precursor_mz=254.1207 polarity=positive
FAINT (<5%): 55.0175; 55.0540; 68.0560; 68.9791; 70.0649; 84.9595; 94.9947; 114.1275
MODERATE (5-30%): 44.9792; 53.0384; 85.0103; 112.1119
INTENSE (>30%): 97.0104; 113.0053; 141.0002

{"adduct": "[M+H]+", "formula": "C13H19NO2S", "smiles": "CC1CCCC(C)N1Cc1ccc(C(=O)O)s1", "instrument": "Orbitrap ID-X", "collision_energy": "NCE 60"}
